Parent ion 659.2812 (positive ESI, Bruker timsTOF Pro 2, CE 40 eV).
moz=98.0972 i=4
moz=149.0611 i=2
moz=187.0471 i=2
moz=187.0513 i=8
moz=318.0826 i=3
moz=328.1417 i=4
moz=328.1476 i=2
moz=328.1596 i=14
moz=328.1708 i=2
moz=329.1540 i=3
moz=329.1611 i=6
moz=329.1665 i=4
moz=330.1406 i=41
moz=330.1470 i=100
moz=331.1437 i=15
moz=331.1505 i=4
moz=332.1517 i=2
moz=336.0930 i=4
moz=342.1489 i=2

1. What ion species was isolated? [2M+H]+
2. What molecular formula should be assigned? C17H19N3O4
3. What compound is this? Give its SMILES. O=C(Cn1cnc2ccccc2c1=O)NC1(C(=O)O)CCCCC1
